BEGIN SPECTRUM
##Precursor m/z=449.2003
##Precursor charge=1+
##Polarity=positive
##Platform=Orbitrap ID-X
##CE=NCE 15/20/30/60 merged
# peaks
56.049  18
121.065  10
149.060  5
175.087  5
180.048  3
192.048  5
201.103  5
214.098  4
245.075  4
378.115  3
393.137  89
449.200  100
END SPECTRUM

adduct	[M+H]+
precursor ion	C25H29N4O2S+
formula	C25H28N4O2S
rdbe	14
groups	methoxy; benzene ring; pyrazole; thiazole
smiles	COc1ccc(-n2c(C(C)(C)C)csc2=Nc2c(C)n(C)n(-c3ccccc3)c2=O)cc1
